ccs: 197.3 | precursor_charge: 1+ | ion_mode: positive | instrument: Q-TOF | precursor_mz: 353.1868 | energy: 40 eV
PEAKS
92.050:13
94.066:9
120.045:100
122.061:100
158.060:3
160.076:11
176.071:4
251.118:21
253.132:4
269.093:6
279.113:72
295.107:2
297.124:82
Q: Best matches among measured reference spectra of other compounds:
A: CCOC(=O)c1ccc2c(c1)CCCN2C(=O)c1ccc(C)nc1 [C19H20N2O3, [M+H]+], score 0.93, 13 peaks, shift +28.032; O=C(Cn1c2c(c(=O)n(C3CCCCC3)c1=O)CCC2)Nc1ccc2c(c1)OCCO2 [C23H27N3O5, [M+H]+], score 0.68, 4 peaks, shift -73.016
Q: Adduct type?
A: [M+H]+
Q: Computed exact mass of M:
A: 352.1787
Q: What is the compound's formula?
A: C21H24N2O3
Q: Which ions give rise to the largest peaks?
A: 297.124 C17H17N2O3+, 279.113 C17H15N2O2+, 251.118 C16H15N2O+, 122.061 C7H8NO+, 120.045 C7H6NO+
Q: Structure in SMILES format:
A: Cc1ccc(C(=O)N2CCCc3cc(C(=O)OC(C)(C)C)ccc32)cn1
Q: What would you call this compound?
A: tert-butyl 1-(6-methylpyridine-3-carbonyl)-1,2,3,4-tetrahydroquinoline-6-carboxylate
